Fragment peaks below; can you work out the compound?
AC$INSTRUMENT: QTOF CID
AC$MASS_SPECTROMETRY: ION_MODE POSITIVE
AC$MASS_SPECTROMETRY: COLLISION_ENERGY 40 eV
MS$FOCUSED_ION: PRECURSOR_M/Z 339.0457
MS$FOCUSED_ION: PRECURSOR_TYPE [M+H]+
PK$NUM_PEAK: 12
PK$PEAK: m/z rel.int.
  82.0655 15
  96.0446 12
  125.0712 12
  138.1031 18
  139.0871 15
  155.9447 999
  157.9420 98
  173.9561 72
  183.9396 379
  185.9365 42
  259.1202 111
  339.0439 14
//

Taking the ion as [M+H]+, the neutral mass is 339.0457 - 1.0073 = 338.0384 Da.
Allowing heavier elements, C13H15BrN4O2 fits at +1.7 ppm (RDBE 8).
Which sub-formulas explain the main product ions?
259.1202 C13H15N4O2+, loss of hydrogen bromide (BrH)
183.9396 C6H3BrNO+, loss of C7H13N3O
155.9447 C5H3BrN+, loss of C8H13N3O2
For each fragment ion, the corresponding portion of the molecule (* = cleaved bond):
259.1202 *c1cccnc1C(=O)N1CCC2C(C1)NC(=O)N2C
183.9396 *C(=O)c1ncccc1Br
155.9447 *c1ncccc1Br
The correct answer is (3aR,7aS)-5-(3-bromopyridine-2-carbonyl)-1-methyl-octahydro-1H-imidazo[4,5-c]pyridin-2-one, C13H15BrN4O2, SMILES CN1C(=O)NC2CN(C(=O)c3ncccc3Br)CCC21.
